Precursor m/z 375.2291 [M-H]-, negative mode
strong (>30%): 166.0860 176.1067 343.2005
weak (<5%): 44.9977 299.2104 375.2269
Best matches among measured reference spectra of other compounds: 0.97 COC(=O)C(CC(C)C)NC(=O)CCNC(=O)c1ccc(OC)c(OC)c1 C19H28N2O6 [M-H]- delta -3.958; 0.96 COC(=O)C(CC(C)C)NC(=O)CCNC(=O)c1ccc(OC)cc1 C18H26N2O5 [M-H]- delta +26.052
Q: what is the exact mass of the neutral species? 376.2362
Top-ranked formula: C21H32N2O4
Enter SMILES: C(CC(C)C)(NC(=O)CCNC(=O)c1ccc(C(C)(C)C)cc1)C(=O)OC
Instrument: Orbitrap ID-X
Which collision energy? 15% (normalized)
